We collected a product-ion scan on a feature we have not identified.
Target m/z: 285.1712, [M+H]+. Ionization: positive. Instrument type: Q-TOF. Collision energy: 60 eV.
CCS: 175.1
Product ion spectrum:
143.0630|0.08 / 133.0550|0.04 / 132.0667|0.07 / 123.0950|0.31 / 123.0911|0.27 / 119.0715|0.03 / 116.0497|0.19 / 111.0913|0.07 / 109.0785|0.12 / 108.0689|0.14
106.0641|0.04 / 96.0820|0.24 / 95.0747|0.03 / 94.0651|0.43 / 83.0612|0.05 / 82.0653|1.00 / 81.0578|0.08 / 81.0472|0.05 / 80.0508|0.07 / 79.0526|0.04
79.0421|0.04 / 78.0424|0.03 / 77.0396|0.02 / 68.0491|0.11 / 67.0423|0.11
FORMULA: C16H20N4O
NAME: 6-{[(1,3,5-trimethyl-1H-pyrazol-4-yl)methyl]amino}-1,2,3,4-tetrahydroquinolin-2-one
SMILES: Cc1nn(C)c(C)c1CNc1ccc2c(c1)CCC(=O)N2
